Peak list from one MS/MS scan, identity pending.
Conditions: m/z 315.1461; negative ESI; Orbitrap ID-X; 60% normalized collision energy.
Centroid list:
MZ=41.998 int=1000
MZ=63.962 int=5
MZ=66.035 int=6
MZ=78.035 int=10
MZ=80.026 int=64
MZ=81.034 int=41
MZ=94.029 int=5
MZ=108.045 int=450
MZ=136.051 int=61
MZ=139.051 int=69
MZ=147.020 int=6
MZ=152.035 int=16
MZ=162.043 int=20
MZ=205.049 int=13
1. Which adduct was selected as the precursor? [M-H]-
2. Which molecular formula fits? C16H20N4O3
3. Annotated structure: N(C(=O)c1cccc(=O)n1C)C(c1nc(C2CC2)no1)C(C)C
